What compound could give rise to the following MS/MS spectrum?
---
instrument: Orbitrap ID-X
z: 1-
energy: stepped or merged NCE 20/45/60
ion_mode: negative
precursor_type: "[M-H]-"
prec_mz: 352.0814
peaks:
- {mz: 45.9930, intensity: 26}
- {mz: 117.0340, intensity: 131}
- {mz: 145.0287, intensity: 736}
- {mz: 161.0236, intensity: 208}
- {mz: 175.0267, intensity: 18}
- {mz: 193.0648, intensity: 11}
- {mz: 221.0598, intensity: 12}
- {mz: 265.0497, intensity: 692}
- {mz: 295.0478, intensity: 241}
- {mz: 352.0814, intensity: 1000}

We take [M-H]-, so the intact neutral weighs 352.0814 + 1.0073 = 353.0887 Da.
Candidate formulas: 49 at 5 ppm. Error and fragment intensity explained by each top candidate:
C13H16N5O5P -0.6 ppm, 100%
C12H12FN7O5 +0.8 ppm, 100%
C14H16ClN5O4 -1.1 ppm, 100%
C19H15NO6 -3.6 ppm, 100%
Coverage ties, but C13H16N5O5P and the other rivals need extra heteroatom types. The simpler C19H15NO6 is right (-3.6 ppm; RDBE 13).
Annotated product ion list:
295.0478 C16H9NO5-, loss of C3H5O
265.0497 C16H9O4-, loss of C3H5NO2
161.0236 C9H5O3-, loss of C10H9NO3
145.0287 C9H5O2-, loss of C10H9NO4
117.0340 C8H5O-, loss of C11H9NO5
Cleavage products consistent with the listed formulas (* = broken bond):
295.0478 *C(c1ccc([N+](=O)[O-])cc1)c1c(O)c2ccccc2oc1=O
161.0236 *c1c(O)c2ccccc2oc1=O
145.0287 *c1c(*)c2ccccc2oc1=O
So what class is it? Hydroxycoumarins
Identity: Acenocoumarol, C19H15NO6, structure CC(=O)CC(c1ccc([N+](=O)[O-])cc1)c1c(O)c2ccccc2oc1=O.
